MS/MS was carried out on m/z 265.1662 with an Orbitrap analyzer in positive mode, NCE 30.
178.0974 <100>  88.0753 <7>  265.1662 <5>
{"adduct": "[M+H]+", "neutral_mass": "264.1586", "formula": "C13H20N4O2", "smiles": "CC(C)(C)c1ncc(NC(=O)N2CCOCC2)cn1", "name": "N-(2-tert-butylpyrimidin-5-yl)morpholine-4-carboxamide"}
